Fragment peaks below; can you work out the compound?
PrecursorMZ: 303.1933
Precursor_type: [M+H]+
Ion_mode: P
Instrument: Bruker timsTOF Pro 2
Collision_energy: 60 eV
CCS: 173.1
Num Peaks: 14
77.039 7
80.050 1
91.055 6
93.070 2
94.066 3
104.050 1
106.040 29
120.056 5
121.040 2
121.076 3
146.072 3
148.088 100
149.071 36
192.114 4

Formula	C15H22N6O
Smiles	CC(C)c1nncn1CCNC(=O)c1[nH]nc2c1CCCC2
